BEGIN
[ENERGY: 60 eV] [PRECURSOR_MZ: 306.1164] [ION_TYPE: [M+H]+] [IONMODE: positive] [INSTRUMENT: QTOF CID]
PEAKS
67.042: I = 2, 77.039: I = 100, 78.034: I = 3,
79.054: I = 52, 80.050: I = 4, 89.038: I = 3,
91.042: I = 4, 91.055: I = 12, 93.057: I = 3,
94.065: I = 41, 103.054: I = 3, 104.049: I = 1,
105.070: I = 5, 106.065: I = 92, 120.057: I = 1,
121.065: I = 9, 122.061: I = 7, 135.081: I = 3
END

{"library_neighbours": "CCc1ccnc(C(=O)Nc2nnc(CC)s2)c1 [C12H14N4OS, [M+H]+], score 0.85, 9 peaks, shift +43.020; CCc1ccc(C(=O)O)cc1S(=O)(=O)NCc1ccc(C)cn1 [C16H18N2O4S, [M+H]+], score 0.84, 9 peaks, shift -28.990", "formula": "C16H19NO3S", "diagnostic_ions": "77.039 = phenyl", "rdbe": "8", "groups": "methoxy; aniline nitrogen; sulfonamide; benzene ring", "smiles": "COc1cc(C)c(C)cc1S(=O)(=O)Nc1ccc(C)cc1", "name": "2-methoxy-4,5-dimethyl-N-(4-methylphenyl)benzene-1-sulfonamide"}
